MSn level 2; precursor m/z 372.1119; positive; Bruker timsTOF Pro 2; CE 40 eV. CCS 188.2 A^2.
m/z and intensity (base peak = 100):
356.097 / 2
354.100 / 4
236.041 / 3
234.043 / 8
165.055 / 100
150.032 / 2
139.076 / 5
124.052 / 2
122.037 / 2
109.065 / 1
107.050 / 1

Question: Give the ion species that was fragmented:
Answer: [M+H]+
Question: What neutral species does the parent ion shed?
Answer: H2O (water) to 354.100
Question: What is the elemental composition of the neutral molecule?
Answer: C19H18ClN3O3
Question: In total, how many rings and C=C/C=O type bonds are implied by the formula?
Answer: 12
Question: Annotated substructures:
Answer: amide, methoxy, benzene ring, pyrazole, aryl chloride
Question: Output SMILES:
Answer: COc1ccc(C(=O)Nc2nn(-c3ccccc3Cl)cc2C)c(OC)c1
